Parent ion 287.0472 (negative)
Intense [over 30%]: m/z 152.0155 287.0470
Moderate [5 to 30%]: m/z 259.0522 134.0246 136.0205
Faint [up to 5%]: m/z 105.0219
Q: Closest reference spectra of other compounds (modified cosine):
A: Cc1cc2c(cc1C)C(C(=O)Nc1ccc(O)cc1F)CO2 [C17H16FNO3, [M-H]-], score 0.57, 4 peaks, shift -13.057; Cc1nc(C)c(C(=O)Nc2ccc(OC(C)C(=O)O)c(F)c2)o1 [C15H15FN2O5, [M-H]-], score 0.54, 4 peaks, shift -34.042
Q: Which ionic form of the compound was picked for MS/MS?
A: [M-H]-
Q: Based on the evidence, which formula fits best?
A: C14H9FN2O4
Q: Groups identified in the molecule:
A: amide; phenol; benzene ring; furan; aryl fluoride
Q: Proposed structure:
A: Fc1ccc(O)c(NC(=O)c2ncoc2-c2ccco2)c1
Q: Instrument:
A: Bruker timsTOF Pro 2
Q: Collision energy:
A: stepped 20/40/60 eV
Q: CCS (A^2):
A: 161.0
